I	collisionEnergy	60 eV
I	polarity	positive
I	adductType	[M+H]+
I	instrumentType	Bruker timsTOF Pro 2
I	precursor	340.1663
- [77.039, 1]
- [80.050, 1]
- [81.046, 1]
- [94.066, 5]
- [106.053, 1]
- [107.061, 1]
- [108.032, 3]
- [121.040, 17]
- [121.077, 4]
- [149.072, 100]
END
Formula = C19H21N3O3
Smiles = COC(=O)C1Cc2ccccc2CN1C(=O)c1cnn2c1CCCC2
Name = methyl 2-{4H,5H,6H,7H-pyrazolo[1,5-a]pyridine-3-carbonyl}-1,2,3,4-tetrahydroisoquinoline-3-carboxylate
